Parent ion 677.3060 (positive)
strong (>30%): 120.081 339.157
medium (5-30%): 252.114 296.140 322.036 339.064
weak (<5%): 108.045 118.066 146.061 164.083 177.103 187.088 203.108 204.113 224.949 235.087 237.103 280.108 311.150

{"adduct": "[2M+H]+", "formula": "C17H18N6O2", "smiles": "n1nnc(C)n1C(Cc1ccccc1)C(=O)NCc1cccc(=O)[nH]1", "instrument": "Bruker timsTOF Pro 2", "collision_energy": "20/40/60 eV combined", "ccs": "247.0"}
